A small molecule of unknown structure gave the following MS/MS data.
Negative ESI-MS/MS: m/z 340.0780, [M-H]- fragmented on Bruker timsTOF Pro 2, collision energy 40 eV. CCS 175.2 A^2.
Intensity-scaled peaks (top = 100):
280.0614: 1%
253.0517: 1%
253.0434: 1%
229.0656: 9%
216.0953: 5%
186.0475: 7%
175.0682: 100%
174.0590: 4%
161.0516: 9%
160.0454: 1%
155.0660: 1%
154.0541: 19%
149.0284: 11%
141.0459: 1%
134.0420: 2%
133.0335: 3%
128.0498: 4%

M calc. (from [M-H]-): 340.0780 + 1.0073 = 341.0853 Da
87 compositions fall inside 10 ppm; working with C14H16FN3O4S (+2.1 ppm; RDBE 8).
Major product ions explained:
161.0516 C9H6FN2-, loss of C5H9NO4S
154.0541 C4H12NO3S-, loss of C10H3FN2O
Proposed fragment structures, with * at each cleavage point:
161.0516 *c1ccc(-n2cccn2)c(F)c1
The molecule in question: methyl 2-[3-fluoro-4-(1H-pyrazol-1-yl)benzenesulfonamido]-2-methylpropanoate (C14H16FN3O4S), SMILES c1ccnn1-c1ccc(S(=O)(=O)NC(C)(C)C(=O)OC)cc1F.
